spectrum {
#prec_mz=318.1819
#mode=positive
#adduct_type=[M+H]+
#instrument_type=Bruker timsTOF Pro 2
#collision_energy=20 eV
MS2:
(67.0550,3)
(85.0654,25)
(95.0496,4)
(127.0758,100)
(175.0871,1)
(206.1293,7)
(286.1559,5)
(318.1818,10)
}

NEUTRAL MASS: 317.1739
PRECURSOR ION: C17H24N3O3+
FRAGMENTS: 286.1559 C16H20N3O2+, 127.0758 C7H11O2+, 85.0654 C5H9O+
NEUTRAL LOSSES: CH4O (methanol) to 286.1559
FORMULA: C17H23N3O3
RDBE: 8
GROUPS: amide, methoxy, pyridine, piperazine
SMILES: COCCC1(C(=O)N2CCN(C(=O)c3ccccn3)CC2)CC1
